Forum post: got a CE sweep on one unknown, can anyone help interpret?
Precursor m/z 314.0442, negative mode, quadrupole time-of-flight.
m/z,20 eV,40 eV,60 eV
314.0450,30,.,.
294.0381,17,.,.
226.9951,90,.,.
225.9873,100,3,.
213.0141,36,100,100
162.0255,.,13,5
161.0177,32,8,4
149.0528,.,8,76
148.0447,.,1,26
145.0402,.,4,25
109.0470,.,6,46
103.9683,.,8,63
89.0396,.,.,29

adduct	[M-H]-
fragments	294.0381 C12H12N3O2S2-; 109.0470 C7H6F-; 89.0396 C7H5-
formula	C12H14FN3O2S2
smiles	c1cc(S(=O)(=O)Nc2nnc(C(C)C)s2)c(F)cc1C
